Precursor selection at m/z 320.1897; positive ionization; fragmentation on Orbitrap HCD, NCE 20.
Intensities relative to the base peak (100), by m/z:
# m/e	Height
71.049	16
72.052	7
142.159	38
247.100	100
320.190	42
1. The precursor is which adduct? [M+H]+
2. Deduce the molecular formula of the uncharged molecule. C18H26ClN3
3. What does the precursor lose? C4H11N (diethylamine) to 247.100
4. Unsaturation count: 7
5. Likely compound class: Aminoquinolines and derivatives
6. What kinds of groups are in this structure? tertiary amine; benzene ring; pyridine; aryl chloride
7. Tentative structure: CCN(CC)CCCC(C)Nc1ccnc2cc(Cl)ccc12
8. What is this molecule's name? Chloroquine
